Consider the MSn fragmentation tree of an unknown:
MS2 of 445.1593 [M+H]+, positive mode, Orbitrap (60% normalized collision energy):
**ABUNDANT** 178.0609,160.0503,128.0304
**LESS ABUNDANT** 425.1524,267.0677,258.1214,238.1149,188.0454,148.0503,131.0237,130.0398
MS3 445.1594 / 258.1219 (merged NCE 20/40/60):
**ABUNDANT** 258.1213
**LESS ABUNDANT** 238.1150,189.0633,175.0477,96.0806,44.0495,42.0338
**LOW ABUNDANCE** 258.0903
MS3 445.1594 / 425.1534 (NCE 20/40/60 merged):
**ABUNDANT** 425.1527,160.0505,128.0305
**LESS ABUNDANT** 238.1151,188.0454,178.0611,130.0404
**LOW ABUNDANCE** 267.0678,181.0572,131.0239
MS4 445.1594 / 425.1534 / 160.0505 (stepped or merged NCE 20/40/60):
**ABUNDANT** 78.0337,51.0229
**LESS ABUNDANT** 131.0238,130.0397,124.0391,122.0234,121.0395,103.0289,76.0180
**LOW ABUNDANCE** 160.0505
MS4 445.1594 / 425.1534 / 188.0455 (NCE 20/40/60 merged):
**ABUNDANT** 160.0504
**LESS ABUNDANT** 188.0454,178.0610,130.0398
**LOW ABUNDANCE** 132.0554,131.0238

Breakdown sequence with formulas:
C21H20F3N6O2+, minus C9H5N3O2 gives C12H15F3N3+
C21H20F3N6O2+, minus FH gives C21H19F2N6O2+, minus C13H13F2N3O gives C8H6N3O+
C21H20F3N6O2+, minus FH gives C21H19F2N6O2+, minus C12H13F2N3 gives C9H6N3O2+
- Based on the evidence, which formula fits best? C21H19F3N6O2
- Any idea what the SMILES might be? O=C(Cn1cnc2ncccc2c1=O)N1CC2CN(c3ccc(C(F)(F)F)cn3)CC2C1
